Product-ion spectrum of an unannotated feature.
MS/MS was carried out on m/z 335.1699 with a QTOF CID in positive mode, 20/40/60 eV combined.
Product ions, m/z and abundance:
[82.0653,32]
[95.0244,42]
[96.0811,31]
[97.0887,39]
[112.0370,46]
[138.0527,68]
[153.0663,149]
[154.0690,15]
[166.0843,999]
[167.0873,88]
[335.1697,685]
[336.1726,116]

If [M+H]+ is correct, the neutral compound is 335.1699 - 1.0073 = 334.1626 Da.
We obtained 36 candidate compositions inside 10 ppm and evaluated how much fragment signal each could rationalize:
C14H21F3N4O2 +2.9 ppm, 93%
C16H22N4O4 -4.4 ppm, 93%
C11H22N6O6 +7.6 ppm, 93%
C14H21F3N4O2 or C16H22N4O4? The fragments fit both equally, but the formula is C14H21F3N4O2 (+2.9 ppm, RDBE 5).
Product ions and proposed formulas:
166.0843 C7H11F3N+, loss of C7H11N3O2
153.0663 C7H9N2O2+, loss of C7H13F3N2
138.0527 C5H7F3N+, loss of C9H15N3O2
112.0370 C3H5F3N+, loss of C11H17N3O2
97.0887 C6H11N+, loss of C8H11F3N3O2
96.0811 C6H10N+, loss of C8H12F3N3O2
95.0244 C4H3N2O+, loss of C10H19F3N2O
82.0653 C5H8N+, loss of C9H14F3N3O2
Parts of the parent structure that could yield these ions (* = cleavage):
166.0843 *C1CCC(C(F)(F)F)N(C)C1
153.0663 *C(=O)c1ccn(CCOC)n1
112.0370 *C(N(*)C)C(F)(F)F
97.0887 *C1CCC(*)N(C)C1
The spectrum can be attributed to 1-(2-methoxyethyl)-N-[1-methyl-6-(trifluoromethyl)piperidin-3-yl]-1H-pyrazole-3-carboxamide, C14H21F3N4O2, COCCn1ccc(C(=O)NC2CCC(C(F)(F)F)N(C)C2)n1.
